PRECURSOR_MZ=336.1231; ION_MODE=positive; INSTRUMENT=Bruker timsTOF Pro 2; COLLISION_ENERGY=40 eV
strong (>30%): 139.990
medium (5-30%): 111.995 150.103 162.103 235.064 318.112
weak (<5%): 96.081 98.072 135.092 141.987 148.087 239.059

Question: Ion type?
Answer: [M+H]+
Question: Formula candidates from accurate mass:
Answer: C10H21ClF3N5S (0.0 ppm), C20H17NO4 (+0.2 ppm), C7H20Cl2FN9O (+1.9 ppm), C15H18ClN5O2 (+2.7 ppm), C10H15F6N5O (-6.7 ppm); 68 CHNOPSFCl formulas within 10 ppm
Question: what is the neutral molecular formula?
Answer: C15H18ClN5O2
Question: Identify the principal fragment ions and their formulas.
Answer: 318.112 C15H17ClN5O+; 235.064 C12H12ClN2O+; 150.103 C8H12N3+; 139.990 C6H3ClNO+; 111.995 C5H3ClN+
Question: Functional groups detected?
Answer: amide, alcohol, pyridine, piperidine, aryl chloride
Question: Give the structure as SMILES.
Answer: Cn1cnnc1CC1(O)CCCN(C(=O)c2ccncc2Cl)C1
